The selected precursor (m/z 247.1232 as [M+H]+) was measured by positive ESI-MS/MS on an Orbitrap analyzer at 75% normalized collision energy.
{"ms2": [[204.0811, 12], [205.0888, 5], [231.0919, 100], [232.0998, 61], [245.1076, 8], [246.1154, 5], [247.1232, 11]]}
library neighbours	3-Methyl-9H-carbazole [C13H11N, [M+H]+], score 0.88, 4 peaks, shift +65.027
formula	C17H14N2
precursor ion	C17H15N2+
fragments	246.1154 C17H14N2+; 232.0998 C16H12N2+; 231.0919 C16H11N2+
class	Carbazoles
np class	Alkaloids > Tryptophan alkaloids
groups	benzene ring, pyridine, indole
smiles	Cc1c2ccncc2c(C)c2c1[nH]c1ccccc12
name	ellipticine
main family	Apocynaceae
